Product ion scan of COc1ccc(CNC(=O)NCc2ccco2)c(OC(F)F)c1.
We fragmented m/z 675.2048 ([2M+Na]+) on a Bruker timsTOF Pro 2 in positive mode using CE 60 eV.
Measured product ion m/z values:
145.0394	30	C8H5N2O+
159.0419	70	C8H8NaO2+
164.0730	31
349.0971	999	C15H16F2N2NaO4+
Collision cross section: 242.4
